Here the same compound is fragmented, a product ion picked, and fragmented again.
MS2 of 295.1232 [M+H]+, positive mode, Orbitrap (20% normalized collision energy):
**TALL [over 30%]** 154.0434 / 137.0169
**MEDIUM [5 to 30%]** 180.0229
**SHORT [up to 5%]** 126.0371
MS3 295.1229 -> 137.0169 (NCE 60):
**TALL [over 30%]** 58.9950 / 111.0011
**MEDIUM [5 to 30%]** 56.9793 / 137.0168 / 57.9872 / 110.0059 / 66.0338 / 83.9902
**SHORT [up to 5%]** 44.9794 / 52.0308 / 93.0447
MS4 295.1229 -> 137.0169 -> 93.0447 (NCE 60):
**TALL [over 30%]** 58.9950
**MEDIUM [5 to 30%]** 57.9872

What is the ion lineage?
C13H19N4O2S+ -(C7H14N2O2)-> C6H5N2S+ -(CS)-> C5H5N2+
State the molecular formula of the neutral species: C13H18N4O2S. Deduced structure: O=C(NCc1cn2ccsc2n1)NC1CCC(O)CC1.
